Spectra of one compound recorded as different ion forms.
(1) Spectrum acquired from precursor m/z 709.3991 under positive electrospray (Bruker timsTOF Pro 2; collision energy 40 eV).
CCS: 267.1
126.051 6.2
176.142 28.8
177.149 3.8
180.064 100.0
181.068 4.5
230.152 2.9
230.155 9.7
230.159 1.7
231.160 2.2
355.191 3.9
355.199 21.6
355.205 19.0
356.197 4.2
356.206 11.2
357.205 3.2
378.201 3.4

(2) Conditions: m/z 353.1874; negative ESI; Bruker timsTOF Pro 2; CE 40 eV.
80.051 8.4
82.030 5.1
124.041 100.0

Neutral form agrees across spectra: 354.1959 from 709.3991 as [2M+H]+, 354.1947 from 353.1874 as [M-H]-.
{"formula": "C21H26N2O3", "fragments": "from the [2M+H]+ precursor, 230.155 C15H20NO+; 180.064 C9H10NO3+; 176.142 C12H18N+", "smiles": "Cc1ccc(C2CCCCN2C(=O)CCn2c(C)cc(O)cc2=O)cc1"}
